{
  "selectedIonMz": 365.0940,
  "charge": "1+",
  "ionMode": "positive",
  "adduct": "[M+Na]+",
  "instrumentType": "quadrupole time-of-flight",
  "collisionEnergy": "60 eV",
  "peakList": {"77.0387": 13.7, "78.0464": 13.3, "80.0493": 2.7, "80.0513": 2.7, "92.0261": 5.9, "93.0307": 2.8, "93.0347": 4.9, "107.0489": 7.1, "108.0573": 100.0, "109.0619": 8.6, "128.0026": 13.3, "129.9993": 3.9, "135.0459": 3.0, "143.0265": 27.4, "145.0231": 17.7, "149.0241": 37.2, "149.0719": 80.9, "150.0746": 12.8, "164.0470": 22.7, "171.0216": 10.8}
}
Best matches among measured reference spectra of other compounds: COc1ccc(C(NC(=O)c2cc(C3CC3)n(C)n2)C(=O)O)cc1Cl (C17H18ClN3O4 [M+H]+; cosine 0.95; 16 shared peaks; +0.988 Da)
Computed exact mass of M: 342.1038
What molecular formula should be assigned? C18H18N2O3S
Fragmentation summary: 164.0470 C10H7NNa+; 149.0719 C8H9N2O+; 143.0265 C5H7N2OS+; 108.0573 C7H8O+; 77.0387 C6H5+
What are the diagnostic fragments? 77.0387 = phenyl
Assigned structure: COc1ccc(NC(=O)C2CSCN2C(=O)c2ccccc2)cc1
